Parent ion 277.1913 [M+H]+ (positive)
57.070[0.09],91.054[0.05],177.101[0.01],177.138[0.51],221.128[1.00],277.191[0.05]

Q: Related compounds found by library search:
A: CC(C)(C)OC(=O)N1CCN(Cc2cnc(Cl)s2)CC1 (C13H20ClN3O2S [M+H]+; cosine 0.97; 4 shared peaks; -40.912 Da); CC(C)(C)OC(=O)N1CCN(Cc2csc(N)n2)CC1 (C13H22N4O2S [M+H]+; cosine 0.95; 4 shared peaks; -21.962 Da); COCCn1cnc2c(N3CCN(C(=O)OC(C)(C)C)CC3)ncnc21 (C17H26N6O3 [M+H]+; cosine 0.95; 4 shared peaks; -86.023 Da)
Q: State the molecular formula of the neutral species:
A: C16H24N2O2
Q: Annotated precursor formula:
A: C16H25N2O2+
Q: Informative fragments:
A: 91.054 = benzyl/tropylium, 57.070 = butyl cation
Q: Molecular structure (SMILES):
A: CC(C)(C)OC(=O)N1CCN(Cc2ccccc2)CC1
Q: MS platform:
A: Orbitrap ID-X
Q: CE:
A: 15% (normalized)
